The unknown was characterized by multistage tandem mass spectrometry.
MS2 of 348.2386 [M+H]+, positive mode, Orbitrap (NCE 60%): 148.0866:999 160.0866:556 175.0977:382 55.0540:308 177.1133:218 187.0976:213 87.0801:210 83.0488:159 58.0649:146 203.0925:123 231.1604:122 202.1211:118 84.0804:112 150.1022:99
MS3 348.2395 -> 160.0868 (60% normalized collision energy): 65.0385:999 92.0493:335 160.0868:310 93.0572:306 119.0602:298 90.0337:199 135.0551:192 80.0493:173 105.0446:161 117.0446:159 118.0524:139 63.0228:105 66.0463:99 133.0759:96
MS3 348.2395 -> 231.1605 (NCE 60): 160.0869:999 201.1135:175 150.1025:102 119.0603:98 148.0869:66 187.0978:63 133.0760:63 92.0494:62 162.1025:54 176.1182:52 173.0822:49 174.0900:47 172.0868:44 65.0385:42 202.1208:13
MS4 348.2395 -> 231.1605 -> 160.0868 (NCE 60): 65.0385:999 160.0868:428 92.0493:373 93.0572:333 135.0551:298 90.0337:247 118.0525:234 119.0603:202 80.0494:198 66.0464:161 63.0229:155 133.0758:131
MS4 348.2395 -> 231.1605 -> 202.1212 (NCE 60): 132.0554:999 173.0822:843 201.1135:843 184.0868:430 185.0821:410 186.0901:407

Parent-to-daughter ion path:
C18H30N5O2+ -(C9H20N2O2)-> C9H10N3+
C18H30N5O2+ -(C5H11NO2)-> C13H19N4+ -(C4H9N)-> C9H10N3+
C18H30N5O2+ -(C5H11NO2)-> C13H19N4+ -(C2H5)-> C11H14N4+
{"formula": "C18H29N5O2", "smiles": "CCC(C)(OC)C(=O)N1CCc2nc(N3CCN(C)CC3)ncc2C1"}
